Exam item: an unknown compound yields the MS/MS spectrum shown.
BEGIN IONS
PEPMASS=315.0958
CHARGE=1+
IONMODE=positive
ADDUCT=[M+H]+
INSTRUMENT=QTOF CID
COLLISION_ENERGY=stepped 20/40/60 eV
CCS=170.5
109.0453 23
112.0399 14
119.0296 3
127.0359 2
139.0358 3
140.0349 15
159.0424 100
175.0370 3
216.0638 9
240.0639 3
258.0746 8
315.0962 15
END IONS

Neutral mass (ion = [M+H]+): 315.0958 - 1.0073 = 314.0885 Da.
Q: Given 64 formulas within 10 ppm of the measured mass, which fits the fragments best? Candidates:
C9H11FN8O4 -0.7 ppm, 100%
C14H13F3N2O3 +2.2 ppm, 100%
C14H16F2N2O2S -4.9 ppm, 100%
Fragment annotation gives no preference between C14H13F3N2O3 and C9H11FN8O4; C14H13F3N2O3 is the formula (+2.2 ppm, RDBE 8).
MS2 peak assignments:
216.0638 C10H9F3NO+, loss of C4H5NO2
159.0424 C8H6F3+, loss of C6H8N2O3
140.0349 C6H6NO3+, loss of C8H8F3N
109.0453 C7H6F+, loss of C7H8F2N2O3
Matched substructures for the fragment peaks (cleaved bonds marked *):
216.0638 *CC(=O)NCc1ccc(C(F)(F)F)cc1
159.0424 *Cc1ccc(C(F)(F)F)cc1
140.0349 *C(=O)COc1cc(C)on1
The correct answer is 2-[(5-methyl-1,2-oxazol-3-yl)oxy]-N-{[4-(trifluoromethyl)phenyl]methyl}acetamide, C14H13F3N2O3, SMILES Cc1cc(OCC(=O)NCc2ccc(C(F)(F)F)cc2)no1.
